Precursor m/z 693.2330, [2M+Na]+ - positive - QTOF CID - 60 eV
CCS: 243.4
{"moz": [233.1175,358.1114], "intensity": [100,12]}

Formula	C15H18FN5OS
Precursor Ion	C30H36F2N10NaO2S2+
Name	3-{[(2S,4S)-4-fluoro-1-(pyridazin-3-yl)pyrrolidin-2-yl]methyl}-3-methyl-1-(thiophen-3-yl)urea
Smiles	CN(CC1CC(F)CN1c1cccnn1)C(=O)Nc1ccsc1
